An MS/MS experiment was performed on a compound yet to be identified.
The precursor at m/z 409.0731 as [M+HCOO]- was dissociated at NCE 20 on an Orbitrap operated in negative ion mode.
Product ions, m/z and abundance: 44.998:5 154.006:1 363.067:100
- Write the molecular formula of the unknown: C18H18Cl2N2O2
- Resolved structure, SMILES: O=C(NCCCCNC(=O)c1cccc(Cl)c1)c1cccc(Cl)c1
